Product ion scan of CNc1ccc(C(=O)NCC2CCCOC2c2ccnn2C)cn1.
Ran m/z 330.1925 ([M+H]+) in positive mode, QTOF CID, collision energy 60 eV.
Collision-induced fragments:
77.0381, 4 "C6H5+"; 80.0498, 48 "C5H6N+"; 92.0510, 2 "C6H6N+"; 94.0660, 6 "C6H8N+"; 95.0609, 8 "C5H7N2+"
107.0610, 19 "C6H7N2+"; 115.0544, 28; 116.0483, 5 "C8H6N+"; 121.0774, 7 "C7H9N2+"; 135.0557, 50 "C7H7N2O+"
141.0575, 30; 142.0652, 100; 167.1176, 4 "C9H15N2O+"
